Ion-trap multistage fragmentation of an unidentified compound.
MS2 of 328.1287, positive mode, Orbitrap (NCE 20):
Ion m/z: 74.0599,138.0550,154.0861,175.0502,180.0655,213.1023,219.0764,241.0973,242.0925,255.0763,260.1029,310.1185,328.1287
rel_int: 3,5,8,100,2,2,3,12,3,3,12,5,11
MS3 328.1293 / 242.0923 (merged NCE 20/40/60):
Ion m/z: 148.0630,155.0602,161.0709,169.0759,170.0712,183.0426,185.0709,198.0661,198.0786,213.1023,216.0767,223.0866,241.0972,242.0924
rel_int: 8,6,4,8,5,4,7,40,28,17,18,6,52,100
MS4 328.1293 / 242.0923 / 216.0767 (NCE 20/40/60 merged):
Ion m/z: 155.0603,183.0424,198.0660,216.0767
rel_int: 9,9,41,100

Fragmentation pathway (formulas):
C17H18N3O4+, minus C4H6O2 gives C13H12N3O2+, minus C2H2 gives C11H10N3O2+
- Adduct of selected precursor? [M+H]+
- Give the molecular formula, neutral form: C17H17N3O4
- Top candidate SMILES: Cn1c(=O)[nH]c2ccc(C(=O)N3CCOC(c4ccco4)C3)cc21
